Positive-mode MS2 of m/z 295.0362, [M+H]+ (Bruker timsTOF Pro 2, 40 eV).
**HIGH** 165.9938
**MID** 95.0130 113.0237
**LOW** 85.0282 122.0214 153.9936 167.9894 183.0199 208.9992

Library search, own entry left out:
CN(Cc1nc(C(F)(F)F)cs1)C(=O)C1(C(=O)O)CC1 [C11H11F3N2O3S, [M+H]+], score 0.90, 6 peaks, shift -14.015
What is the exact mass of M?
294.0286
Formula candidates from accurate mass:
C10H9F3N2O3S (+1.1 ppm), C14H11ClO5 (-2.0 ppm), C6H13Cl2FN4O4 (-2.9 ppm), C16H7FN2OS (+8.9 ppm), C6H11ClF3N4O2P (+9.9 ppm); 72 CHNOPSFCl formulas within 10 ppm
Best-fit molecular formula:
C10H9F3N2O3S
What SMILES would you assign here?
C(=O)(O)C1(C(=O)NCc2nc(C(F)(F)F)cs2)CC1
